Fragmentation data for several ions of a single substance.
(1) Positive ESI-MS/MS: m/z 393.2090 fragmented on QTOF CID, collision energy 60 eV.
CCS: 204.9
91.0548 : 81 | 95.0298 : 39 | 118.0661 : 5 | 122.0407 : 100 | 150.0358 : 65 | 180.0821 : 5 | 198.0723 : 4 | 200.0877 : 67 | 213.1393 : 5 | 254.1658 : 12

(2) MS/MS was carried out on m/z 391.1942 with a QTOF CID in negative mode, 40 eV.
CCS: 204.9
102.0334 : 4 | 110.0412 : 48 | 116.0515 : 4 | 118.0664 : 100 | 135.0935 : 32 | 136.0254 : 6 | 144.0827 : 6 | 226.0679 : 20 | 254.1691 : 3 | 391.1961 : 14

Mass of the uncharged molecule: 392.2017 from 393.2090 as [M+H]+, 392.2015 from 391.1942 as [M-H]-.
1. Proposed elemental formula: C23H25FN4O
2. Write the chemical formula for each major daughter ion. from the [M+H]+ precursor, 200.0877 C13H11FN+; 198.0723 C13H9FN+; 150.0358 C8H5FNO+; 122.0407 C7H5FN+; 95.0298 C6H4F+
3. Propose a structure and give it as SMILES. C(=O)(Nc1ccc(F)cc1)C(c1ccccc1)N1CCC(c2ccnn2C)CC1
